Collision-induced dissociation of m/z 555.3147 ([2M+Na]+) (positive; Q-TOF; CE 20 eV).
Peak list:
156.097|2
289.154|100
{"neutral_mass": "266.1630", "formula": "C14H22N2O3", "smiles": "C1CC1COC(C)C(=O)N(C)Cc1c(C)noc1C"}
